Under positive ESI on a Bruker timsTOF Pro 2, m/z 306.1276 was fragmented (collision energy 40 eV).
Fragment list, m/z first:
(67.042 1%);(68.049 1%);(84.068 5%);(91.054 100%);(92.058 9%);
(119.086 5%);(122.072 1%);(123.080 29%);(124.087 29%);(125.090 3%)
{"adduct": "[M+H]+", "formula": "C15H19N3O2S", "smiles": "CCC(c1ccccc1)S(=O)(=O)Cc1nc(C2CC2)n[nH]1"}
